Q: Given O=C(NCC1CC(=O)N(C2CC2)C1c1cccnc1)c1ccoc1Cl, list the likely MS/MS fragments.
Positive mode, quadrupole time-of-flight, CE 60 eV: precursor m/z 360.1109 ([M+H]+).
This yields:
(128.9746,100) C5H2ClO2+
(118.0659,55) C8H8N+
(86.9642,21)
(72.9852,11) C3H2Cl+
(130.0658,8) C9H8N+
(117.0581,8) C8H7N+
(91.0550,6)
(146.0610,5) C9H8NO+
(100.9795,5) C4H2ClO+
(128.0503,2) C9H6N+
